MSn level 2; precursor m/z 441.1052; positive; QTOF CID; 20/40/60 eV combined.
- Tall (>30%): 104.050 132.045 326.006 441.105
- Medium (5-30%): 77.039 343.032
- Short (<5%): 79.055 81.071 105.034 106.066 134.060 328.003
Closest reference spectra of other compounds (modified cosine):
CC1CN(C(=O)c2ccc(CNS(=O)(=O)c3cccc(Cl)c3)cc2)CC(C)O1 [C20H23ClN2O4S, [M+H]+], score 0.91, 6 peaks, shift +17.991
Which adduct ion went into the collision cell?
[M+H]+
Candidate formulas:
C17H23ClF2N2O5S (-1.1 ppm), C20H22ClFN2O4S (+1.5 ppm), C16H26ClN2O6PS (+9.4 ppm), C26H12N6O2 (-9.7 ppm); 319 CHNOPSFCl formulas within 10 ppm
Suggest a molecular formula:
C20H22ClFN2O4S
Peak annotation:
343.032 C14H13ClFN2O3S+; 326.006 C14H10ClFNO3S+; 134.060 C8H8NO+
Structure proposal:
O=C(NCC1CCCCO1)c1ccc(CNS(=O)(=O)c2ccc(F)c(Cl)c2)cc1
